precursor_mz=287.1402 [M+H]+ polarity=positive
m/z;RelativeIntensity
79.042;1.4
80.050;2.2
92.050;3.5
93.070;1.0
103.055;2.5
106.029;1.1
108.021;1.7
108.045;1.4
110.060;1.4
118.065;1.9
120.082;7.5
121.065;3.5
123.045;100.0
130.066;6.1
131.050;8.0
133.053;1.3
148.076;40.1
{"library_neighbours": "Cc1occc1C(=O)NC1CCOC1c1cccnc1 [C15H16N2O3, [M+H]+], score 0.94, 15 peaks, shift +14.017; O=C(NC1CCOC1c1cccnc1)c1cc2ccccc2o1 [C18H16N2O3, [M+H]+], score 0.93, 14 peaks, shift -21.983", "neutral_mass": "286.1317", "formula": "C16H18N2O3", "precursor_ion": "C16H19N2O3+", "smiles": "C1(c2cccnc2)OCCC1NC(=O)c1ccc(CC)o1", "name": "5-ethyl-N-[(2R,3S)-2-(pyridin-3-yl)oxolan-3-yl]furan-2-carboxamide", "instrument": "Bruker timsTOF Pro 2", "collision_energy": "40 eV"}
